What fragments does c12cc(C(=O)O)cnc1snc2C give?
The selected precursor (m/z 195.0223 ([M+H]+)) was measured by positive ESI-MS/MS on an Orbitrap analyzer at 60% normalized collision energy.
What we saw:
- strong: 167.0276 [C7H7N2OS+]
- medium: 64.0181 / 82.9949 / 96.0444 / 110.0059 / 122.0060 / 128.0166 / 149.0171 [C7H5N2S+] / 151.0327 [C7H7N2S+] / 195.0227 [C8H7N2O2S+]
- weak: 80.9793 / 107.9903
